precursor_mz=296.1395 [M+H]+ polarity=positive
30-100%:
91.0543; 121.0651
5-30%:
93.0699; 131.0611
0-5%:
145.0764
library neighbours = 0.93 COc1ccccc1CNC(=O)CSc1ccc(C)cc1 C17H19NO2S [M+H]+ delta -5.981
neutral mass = 295.1321
candidate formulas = C17H17N3O2 (+0.5 ppm), C9H18F5N3O2 (+1.0 ppm), C14H21ClF3N (+2.6 ppm), C15H16F3N3 (+8.8 ppm), C13H23ClFNO3 (-9.6 ppm); 24 CHNOPSFCl formulas within 10 ppm
formula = C17H17N3O2
fragments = 121.0651 C8H9O+; 93.0699 C7H9+; 91.0543 C7H7+
diagnostic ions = 91.0543 = benzyl/tropylium
smiles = COc1ccccc1CNC(=O)Cn1ncc2ccccc21
instrument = Bruker timsTOF Pro 2
collision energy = 40 eV
ccs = 172.8
